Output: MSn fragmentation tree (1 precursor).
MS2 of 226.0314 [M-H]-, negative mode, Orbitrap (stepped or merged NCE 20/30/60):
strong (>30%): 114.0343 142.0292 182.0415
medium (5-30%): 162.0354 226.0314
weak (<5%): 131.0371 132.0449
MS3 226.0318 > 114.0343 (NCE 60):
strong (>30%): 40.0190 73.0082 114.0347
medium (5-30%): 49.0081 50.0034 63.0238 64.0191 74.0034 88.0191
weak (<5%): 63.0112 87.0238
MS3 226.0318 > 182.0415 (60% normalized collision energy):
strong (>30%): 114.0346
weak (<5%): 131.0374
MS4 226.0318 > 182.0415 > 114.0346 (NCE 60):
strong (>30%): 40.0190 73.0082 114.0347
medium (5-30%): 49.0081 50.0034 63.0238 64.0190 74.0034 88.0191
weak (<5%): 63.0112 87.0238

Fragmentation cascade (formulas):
C10H6F2NO3- -(C2H2F2O3)-> C8H4N-
C10H6F2NO3- -(CO2)-> C9H6F2NO- -(CH2F2O)-> C8H4N-
Which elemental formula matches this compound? C10H7F2NO3. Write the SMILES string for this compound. O=C(O)c1cc2c(OC(F)F)cccc2[nH]1.
